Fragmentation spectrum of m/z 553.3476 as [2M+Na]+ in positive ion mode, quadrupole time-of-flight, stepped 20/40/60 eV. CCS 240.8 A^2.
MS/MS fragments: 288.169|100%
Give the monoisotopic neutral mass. 265.1790
Assigned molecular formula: C14H23N3O2
Major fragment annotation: 288.169 C14H23N3NaO2+
Calc. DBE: 5
